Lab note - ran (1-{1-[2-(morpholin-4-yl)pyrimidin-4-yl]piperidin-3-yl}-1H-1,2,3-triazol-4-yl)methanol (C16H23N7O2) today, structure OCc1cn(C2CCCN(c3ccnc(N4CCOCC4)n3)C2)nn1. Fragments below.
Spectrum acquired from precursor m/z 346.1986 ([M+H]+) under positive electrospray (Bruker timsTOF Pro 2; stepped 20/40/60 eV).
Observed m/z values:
strong (>30%): 247.155 346.199
medium (5-30%): 149.083 175.098 193.109 203.130 219.124 318.193
CCS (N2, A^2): 175.8
